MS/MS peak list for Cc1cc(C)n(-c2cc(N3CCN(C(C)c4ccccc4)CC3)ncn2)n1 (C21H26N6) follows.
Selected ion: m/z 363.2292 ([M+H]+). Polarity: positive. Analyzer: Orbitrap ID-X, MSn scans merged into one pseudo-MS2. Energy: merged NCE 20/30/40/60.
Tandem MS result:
strong (>30%): 105.0696 [C8H9+] 216.1243 [C11H14N5+] 259.1664 [C13H19N6+]
medium (5-30%): 51.0229 [C4H3+] 77.0384 [C6H5+] 79.0541 [C6H7+] 93.0446 [C5H5N2+] 95.0490 103.0541 [C8H7+] 121.0633 [C6H7N3+] 242.1399 [C13H16N5+] 363.2287 [C21H27N6+]
